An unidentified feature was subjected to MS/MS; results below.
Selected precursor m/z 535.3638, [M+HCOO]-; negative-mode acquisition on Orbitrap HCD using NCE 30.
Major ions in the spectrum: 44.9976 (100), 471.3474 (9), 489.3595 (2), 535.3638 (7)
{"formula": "C30H50O5", "smiles": "CC(CC(O)C(O)C(C)(C)O)C1=C2CC(O)C3C4(C)CCC(=O)C(C)(C)C4CCC3(C)C2(C)CC1", "name": "Alisol A", "main_family": "Alismataceae"}
